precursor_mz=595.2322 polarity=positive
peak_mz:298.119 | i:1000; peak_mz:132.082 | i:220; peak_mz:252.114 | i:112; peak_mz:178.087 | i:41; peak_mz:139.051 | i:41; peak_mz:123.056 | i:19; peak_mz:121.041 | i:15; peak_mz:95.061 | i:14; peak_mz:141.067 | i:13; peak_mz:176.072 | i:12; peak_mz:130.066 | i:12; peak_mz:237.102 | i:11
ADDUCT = [2M+H]+
FORMULA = C16H15N3O3
PRECURSOR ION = C32H31N6O6+
FRAGMENTS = 298.119 C16H16N3O3+, 252.114 C15H14N3O+, 132.082 C9H10N+
SMILES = O=C(O)C1c2ccccc2CCN1C(=O)Cc1cncnc1
INSTRUMENT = Bruker timsTOF Pro 2
COLLISION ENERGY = stepped 20/40/60 eV
CCS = 233.1
